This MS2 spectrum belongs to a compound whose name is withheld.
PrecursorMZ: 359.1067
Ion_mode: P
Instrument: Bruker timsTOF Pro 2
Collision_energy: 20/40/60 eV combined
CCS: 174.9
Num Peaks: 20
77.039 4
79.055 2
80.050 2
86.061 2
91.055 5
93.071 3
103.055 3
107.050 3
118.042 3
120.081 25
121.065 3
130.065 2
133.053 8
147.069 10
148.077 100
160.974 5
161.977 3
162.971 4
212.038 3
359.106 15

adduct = [M+H]+
neutral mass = 358.0987
precursor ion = C18H19N2O4S+
diagnostic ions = 91.055 = benzyl/tropylium, 77.039 = phenyl
formula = C18H18N2O4S
rdbe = 11
groups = lactam, aniline nitrogen, sulfonamide, benzene ring
smiles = Cc1ccc2c(c1)OCCN2S(=O)(=O)c1ccc2c(c1)C(=O)NCC2
